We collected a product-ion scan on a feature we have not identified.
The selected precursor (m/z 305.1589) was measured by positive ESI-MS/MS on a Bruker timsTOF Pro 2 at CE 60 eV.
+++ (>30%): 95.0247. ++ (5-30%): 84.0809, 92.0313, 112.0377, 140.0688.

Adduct [M+H]+ -> M = 305.1589 - 1.0073 = 304.1516 Da
Accurate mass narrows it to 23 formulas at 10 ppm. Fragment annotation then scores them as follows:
C13H19F3N4O +1.7 ppm, 100%
C10H20F4N4O2 -2.0 ppm, 100%
C15H20N4O3 -6.3 ppm, 100%
C10H20N6O5 +6.9 ppm, 100%
In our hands C13H19F3N4O and C15H20N4O3 covered the product ions equally; we went with C13H19F3N4O (+1.7 ppm, RDBE 5).
Formulas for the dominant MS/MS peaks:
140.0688 C5H9F3N+, loss of C8H11N3O
112.0377 C3H5F3N+, loss of C10H15N3O
95.0247 C4H3N2O+, loss of C9H17F3N2
92.0313 C3H4F2N+, loss of C10H16FN3O
84.0809 C5H10N+, loss of C8H10F3N3O
These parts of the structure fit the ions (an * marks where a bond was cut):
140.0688 *CN(CC)CC(F)(F)F
95.0247 *C(=O)c1cc[nH]n1
84.0809 *CC1CCN(*)C1
Conclusion: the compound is CCN(CC1CCN(C(=O)c2cc[nH]n2)C1)CC(F)(F)F, formula C13H19F3N4O.
Stereochemistry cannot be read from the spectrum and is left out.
